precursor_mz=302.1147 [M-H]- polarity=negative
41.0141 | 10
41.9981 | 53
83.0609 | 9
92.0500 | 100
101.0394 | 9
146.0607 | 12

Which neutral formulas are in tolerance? C15H17N3O4 (+0.2 ppm), C10H18ClN7O2 (+3.1 ppm), C9H18N7O3P (+3.6 ppm); 18 CHNOPSFCl formulas within 5 ppm
What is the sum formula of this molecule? C15H17N3O4
Which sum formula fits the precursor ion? C15H16N3O4-
Peak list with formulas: 146.0607 C9H8NO-; 92.0500 C6H6N-; 83.0609 C4H7N2-; 41.9981 CNO-; 41.0141 CHN2-
Which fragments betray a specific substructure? 41.9981 = cyanate
Substructure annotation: carboxylic acid; amide; benzene ring
Annotation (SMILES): CC(C)c1noc(CCC(=O)Nc2ccc(C(=O)O)cc2)n1
Instrument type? Orbitrap ID-X
Energy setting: NCE 60
